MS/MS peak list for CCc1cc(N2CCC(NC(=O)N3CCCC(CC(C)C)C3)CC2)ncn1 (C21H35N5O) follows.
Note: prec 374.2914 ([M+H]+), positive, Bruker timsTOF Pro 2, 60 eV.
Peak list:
m=109.077;h=3 <C6H9N2+>
m=136.088;h=32 <C7H10N3+>
m=162.104;h=3 <C9H12N3+>
m=190.134;h=41 <C11H16N3+>
m=218.117;h=9 <C11H14N4O+>
m=233.140;h=100 <C12H17N4O+>
CCS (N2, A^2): 204.4
